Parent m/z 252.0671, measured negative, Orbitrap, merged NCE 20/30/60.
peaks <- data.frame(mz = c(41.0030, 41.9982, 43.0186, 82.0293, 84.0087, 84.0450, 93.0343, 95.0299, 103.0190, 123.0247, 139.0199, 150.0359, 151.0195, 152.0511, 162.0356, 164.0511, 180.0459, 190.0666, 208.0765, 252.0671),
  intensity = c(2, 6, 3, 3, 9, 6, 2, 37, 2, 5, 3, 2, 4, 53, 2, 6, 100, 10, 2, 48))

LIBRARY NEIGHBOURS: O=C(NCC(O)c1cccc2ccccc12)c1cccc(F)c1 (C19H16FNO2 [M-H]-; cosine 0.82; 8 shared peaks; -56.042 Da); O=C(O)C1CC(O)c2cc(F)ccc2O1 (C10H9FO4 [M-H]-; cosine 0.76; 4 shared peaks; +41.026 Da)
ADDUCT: [M-H]-
CANDIDATE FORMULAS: C6H13FN5O3P (+1.5 ppm), C10H14F3NOS (-1.8 ppm), C9H17Cl2N3O (-1.9 ppm), C12H12FNO4 (-2.6 ppm); 11 CHNOPSFCl formulas within 5 ppm
FORMULA: C12H12FNO4
FRAGMENTS: 190.0666 C11H9FNO-, 95.0299 C6H4F-, 84.0087 C3H2NO2-
GROUPS: carboxylic acid, amide, alcohol, benzene ring, pyrrolidine, aryl fluoride
SMILES: O=C(O)C1CC(O)CN1C(=O)c1ccc(F)cc1
